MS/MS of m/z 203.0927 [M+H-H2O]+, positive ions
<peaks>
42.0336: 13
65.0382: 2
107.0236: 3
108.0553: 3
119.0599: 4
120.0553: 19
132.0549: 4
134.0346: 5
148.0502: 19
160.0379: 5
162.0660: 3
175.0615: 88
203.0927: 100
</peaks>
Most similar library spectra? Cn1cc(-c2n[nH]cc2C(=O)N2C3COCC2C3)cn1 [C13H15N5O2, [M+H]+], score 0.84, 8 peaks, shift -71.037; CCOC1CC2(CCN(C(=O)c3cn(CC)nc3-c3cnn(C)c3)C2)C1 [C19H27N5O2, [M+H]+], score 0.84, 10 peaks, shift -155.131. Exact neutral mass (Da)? 220.0960. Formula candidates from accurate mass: C10H12N4O2 (-0.2 ppm), C10H20OS2 (+2.0 ppm), C5H13ClN8 (+3.7 ppm). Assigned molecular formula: C10H12N4O2. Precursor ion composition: C10H11N4O+. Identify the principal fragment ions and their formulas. 175.0615 C8H7N4O+; 160.0379 C7H4N4O+; 132.0549 C7H6N3+; 107.0236 C5H3N2O+. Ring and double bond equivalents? 7. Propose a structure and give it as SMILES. CCn1cc(C(=O)O)c(-c2cnn(C)c2)n1. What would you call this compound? 1-ethyl-3-(1-methyl-1H-pyrazol-4-yl)-1H-pyrazole-4-carboxylic acid. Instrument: Orbitrap ID-X. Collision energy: stepped or merged NCE 20/30/60.
